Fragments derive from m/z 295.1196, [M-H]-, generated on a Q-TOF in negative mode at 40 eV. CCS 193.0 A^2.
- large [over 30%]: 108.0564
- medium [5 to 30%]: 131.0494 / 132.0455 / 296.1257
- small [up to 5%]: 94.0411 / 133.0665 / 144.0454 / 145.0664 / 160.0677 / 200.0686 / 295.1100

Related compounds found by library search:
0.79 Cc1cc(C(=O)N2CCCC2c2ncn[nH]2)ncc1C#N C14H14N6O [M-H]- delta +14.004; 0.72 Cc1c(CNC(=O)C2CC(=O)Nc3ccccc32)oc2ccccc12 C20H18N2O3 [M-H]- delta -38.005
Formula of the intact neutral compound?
C16H16N4O2
Assign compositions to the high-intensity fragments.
132.0455 C8H6NO-, 131.0494 C9H7O-, 108.0564 C5H6N3-
What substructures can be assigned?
amide; benzene ring; pyrrolidine; furan
Predicted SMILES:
Cc1cccc2oc(C(=O)N3CCC(c4nnc[nH]4)C3)cc12
